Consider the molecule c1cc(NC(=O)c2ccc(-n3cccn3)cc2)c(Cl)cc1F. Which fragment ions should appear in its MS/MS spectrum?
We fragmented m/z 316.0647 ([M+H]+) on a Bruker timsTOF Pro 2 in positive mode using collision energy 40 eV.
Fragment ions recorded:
s (> 30 %): 144.0021 [C6H4ClFN+], 145.0769, 171.0562. m (5–30 %): 91.0550, 116.0509, 116.9915, 118.0663, 143.0610, 144.0685 [C9H8N2+], 171.9967 [C7H4ClFNO+], 316.0648 [C16H12ClFN3O+]. w (≤ 5 %): 77.0388 [C6H5+], 104.0500 [C7H6N+], 128.0512, 142.0535.
CCS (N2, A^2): 178.7
